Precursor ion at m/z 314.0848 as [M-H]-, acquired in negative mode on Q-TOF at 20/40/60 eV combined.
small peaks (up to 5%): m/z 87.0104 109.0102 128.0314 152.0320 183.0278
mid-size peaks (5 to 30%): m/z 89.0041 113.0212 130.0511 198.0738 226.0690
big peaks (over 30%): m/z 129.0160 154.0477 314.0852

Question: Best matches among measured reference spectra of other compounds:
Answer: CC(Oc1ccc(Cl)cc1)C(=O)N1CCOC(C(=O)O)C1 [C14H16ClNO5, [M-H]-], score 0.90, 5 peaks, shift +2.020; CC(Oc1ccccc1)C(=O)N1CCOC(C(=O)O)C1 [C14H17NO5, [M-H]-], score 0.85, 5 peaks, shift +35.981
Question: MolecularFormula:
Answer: C14H15F2NO5
Question: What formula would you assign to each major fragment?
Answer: 226.0690 C11H10F2NO2-; 198.0738 C10H10F2NO-; 154.0477 C8H6F2N-; 130.0511 C5H8NO3-; 129.0160 C6H3F2O-; 113.0212 C6H3F2-
Question: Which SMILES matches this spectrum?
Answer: CC(Oc1ccc(F)c(F)c1)C(=O)N1CCOC(C(=O)O)C1
Question: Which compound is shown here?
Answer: 4-[2-(3,4-difluorophenoxy)propanoyl]morpholine-2-carboxylic acid
